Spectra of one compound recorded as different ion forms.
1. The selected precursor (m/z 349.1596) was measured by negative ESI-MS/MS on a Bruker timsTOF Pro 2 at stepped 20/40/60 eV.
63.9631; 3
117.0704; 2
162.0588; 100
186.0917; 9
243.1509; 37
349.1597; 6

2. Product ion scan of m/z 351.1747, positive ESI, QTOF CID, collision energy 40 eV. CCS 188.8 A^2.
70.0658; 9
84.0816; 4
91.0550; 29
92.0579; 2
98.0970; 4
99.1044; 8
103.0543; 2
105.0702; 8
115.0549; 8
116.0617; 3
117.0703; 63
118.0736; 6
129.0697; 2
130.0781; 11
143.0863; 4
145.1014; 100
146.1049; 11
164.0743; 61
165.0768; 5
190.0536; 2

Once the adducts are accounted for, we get 350.1669 from 349.1596 as [M-H]-; 350.1674 from 351.1747 as [M+H]+.
- Which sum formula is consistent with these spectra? C18H26N2O3S
- For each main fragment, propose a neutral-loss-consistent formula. from the [M+H]+ precursor, 164.0743 C6H14NO2S+, 145.1014 C11H13+, 130.0781 C10H10+, 117.0703 C9H9+, 91.0550 C7H7+
- Assigned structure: CC(NC(=O)N1CC(C)S(=O)(=O)C(C)C1)c1cccc(C2CC2)c1
